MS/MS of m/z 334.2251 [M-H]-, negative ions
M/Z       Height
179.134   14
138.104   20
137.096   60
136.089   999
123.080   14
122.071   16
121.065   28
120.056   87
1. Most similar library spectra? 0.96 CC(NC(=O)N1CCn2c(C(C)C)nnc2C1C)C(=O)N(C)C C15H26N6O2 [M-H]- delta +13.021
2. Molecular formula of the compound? C17H29N5O2
3. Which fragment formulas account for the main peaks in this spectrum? 136.089 C7H10N3-, 120.056 C6H6N3-
4. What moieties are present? urea
5. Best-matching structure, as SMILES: CC1CC(CNC(=O)N2CCn3c(C(C)C)nnc3C2C)CCO1
6. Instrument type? Bruker timsTOF Pro 2
7. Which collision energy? 60 eV
8. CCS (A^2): 185.6
